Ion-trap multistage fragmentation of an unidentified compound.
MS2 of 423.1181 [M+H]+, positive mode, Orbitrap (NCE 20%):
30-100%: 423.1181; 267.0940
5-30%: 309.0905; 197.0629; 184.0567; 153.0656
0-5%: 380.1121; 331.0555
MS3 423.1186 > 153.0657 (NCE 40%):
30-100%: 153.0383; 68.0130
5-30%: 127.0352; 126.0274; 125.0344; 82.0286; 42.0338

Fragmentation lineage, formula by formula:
C20H21F2N2O4S+ -(C13H12F2O2S)-> C7H9N2O2+
FORMULA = C20H20F2N2O4S
SMILES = Cc1ccc(S(=O)(=O)CCCN2C(=O)NC(C)(c3ccc(F)cc3F)C2=O)cc1
NAME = 5-(2,4-difluorophenyl)-5-methyl-3-[3-(4-methylbenzenesulfonyl)propyl]imidazolidine-2,4-dione
